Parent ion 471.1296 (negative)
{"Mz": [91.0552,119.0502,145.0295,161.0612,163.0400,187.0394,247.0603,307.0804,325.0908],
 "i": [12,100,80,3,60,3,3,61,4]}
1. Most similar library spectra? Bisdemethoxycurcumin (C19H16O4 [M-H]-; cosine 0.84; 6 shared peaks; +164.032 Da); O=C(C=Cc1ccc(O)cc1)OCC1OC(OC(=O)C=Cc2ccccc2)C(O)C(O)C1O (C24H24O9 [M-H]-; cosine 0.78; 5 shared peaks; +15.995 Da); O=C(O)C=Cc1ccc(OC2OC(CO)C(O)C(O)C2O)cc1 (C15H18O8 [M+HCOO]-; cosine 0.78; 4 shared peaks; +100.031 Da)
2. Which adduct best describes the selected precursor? [M-H]-
3. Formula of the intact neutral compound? C24H24O10
4. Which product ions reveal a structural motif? 163.0400 = coumarate
5. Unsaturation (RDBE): 13
6. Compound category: Fatty Acyls / Fatty acyl glycosides
7. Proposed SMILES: O=C(C=Cc1ccc(O)cc1)OCC1OC(OC(=Cc2ccccc2)C(=O)O)C(O)C(O)C1O
8. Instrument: Orbitrap ID-X
9. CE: NCE 30%
